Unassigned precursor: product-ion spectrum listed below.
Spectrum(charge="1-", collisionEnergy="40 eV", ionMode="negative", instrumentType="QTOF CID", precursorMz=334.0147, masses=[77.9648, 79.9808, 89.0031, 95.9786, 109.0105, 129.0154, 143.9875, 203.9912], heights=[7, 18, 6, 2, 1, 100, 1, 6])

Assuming [M-H]-, what neutral mass results? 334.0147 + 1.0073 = 335.0220 Da.
My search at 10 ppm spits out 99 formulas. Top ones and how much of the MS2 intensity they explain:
C10H10FN3O7S -1.1 ppm, 100%
C13H9N3O6S +2.3 ppm, 100%
C11H11F2N3O3S2 +2.9 ppm, 100%
The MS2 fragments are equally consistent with C11H11F2N3O3S2 and with C13H9N3O6S; C11H11F2N3O3S2 is the formula (+2.9 ppm, RDBE 7).
Product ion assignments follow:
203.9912 C5H6N3O2S2-, loss of C6H4F2O
129.0154 C6H3F2O-, loss of C5H7N3O2S2
89.0031 C6HO-, loss of C5H9F2N3O2S2
79.9808 H2NO2S-, loss of C11H8F2N2OS
77.9648 NO2S-, loss of C11H10F2N2OS
Substructures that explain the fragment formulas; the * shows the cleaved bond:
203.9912 *CCNc1ncc(S(N)(=O)=O)s1
129.0154 *Oc1ccc(F)c(F)c1
79.9808 *S(N)(=O)=O
77.9648 *S(N)(=O)=O
Record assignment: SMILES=NS(=O)(=O)c1cnc(NCCOc2ccc(F)c(F)c2)s1; formula=C11H11F2N3O3S2
